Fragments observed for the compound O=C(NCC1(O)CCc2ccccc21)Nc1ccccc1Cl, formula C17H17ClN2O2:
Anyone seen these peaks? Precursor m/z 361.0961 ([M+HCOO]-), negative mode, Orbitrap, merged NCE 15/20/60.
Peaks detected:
41.998 26
44.998 6
90.034 2
126.011 30
188.071 100
315.090 28
